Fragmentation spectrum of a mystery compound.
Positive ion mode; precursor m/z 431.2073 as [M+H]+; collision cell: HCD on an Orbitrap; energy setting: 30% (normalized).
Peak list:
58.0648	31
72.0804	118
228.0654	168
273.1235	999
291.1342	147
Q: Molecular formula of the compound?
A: C25H26N4O3
Q: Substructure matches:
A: lactam; ketone; tertiary amine; benzene ring; pyrazole
Q: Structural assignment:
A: Cc1c(C(O)=C2C(=O)C(=O)N(CCN(C)C)C2c2ccccc2)cnn1-c1ccccc1
